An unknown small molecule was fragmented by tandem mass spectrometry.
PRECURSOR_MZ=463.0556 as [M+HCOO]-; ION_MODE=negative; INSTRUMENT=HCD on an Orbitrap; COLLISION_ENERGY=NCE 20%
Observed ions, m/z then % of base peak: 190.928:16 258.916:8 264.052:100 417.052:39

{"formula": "C17H15Cl2F3N4O", "name": "4-[3-CHLORO-5-(TRIFLUOROMETHYL)PYRIDIN-2-YL]-N-(3-CHLOROPHENYL)PIPERAZINE-1-CARBOXAMIDE", "smiles": "O=C(Nc1cccc(Cl)c1)N1CCN(c2ncc(C(F)(F)F)cc2Cl)CC1"}
